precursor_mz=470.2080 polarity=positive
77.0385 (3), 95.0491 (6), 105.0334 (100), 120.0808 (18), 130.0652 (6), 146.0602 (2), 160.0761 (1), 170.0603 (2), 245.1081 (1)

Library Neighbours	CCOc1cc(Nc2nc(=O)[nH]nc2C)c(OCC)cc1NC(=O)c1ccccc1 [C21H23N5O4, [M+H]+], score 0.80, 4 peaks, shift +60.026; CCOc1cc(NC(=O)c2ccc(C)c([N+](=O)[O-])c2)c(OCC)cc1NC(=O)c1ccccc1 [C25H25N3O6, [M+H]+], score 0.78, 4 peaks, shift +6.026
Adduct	[M+H]+
Neutral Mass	469.2002
Formula	C28H27N3O4
Fragments	130.0652 C9H8N+, 120.0808 C8H10N+, 105.0334 C7H5O+
Rdbe	17
Groups	ester; amide; methoxy; benzene ring; indole
Smiles	N(C(=O)C(Cc1c[nH]c2ccccc12)NC(=O)c1ccccc1)C(Cc1ccccc1)C(=O)OC
Instrument	Orbitrap ID-X
Collision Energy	60% (normalized)
